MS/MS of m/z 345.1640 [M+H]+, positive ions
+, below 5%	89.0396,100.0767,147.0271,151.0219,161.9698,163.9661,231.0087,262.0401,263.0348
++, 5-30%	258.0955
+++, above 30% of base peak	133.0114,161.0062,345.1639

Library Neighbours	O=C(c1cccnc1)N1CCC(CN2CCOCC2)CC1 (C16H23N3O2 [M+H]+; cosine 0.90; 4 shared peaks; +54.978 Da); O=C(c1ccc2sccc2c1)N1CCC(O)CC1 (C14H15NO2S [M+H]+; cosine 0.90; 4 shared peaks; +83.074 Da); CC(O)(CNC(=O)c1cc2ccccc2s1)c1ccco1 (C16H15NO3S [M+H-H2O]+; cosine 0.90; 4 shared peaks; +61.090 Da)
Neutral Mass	344.1558
Candidate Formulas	C19H21F5 (+1.1 ppm), C19H24N2O2S (+2.5 ppm), C18H29ClO2S (-2.8 ppm), C11H28N4O4S2 (+4.4 ppm), C14H30FO4PS (-5.6 ppm); 63 CHNOPSFCl formulas within 10 ppm
Formula	C19H24N2O2S
Diagnostic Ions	100.0767 = methylene-morpholinium
Smiles	O=C(c1cccc2ccsc12)N1CCCC(CN2CCOCC2)C1
Instrument	Bruker timsTOF Pro 2
Collision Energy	stepped 20/40/60 eV
Ccs	177.0
